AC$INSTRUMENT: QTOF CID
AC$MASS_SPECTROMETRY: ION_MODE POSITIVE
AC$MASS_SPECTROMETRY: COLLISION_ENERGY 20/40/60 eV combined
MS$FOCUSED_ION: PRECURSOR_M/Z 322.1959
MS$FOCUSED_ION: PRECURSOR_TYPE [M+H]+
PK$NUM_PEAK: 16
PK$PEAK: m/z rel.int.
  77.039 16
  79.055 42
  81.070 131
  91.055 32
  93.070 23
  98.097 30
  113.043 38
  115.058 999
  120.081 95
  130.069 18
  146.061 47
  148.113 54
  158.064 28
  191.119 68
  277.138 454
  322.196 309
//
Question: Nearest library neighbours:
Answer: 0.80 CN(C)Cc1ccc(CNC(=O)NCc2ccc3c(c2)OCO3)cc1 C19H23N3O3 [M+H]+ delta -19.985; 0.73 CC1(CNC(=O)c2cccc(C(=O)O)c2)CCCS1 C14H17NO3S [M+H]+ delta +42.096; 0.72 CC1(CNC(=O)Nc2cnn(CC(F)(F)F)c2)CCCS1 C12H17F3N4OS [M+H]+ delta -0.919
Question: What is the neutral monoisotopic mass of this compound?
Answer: 321.1875
Question: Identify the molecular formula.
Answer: C17H27N3OS
Question: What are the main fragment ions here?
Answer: 277.138 C15H21N2OS+, 191.119 C11H15N2O+, 120.081 C8H10N+, 115.058 C6H11S+, 81.070 C6H9+
Question: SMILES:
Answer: N(CC1(C)CCCS1)C(=O)NCc1ccc(CN(C)C)cc1
Question: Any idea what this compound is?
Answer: 1-({4-[(dimethylamino)methyl]phenyl}methyl)-3-[(2-methylthiolan-2-yl)methyl]urea
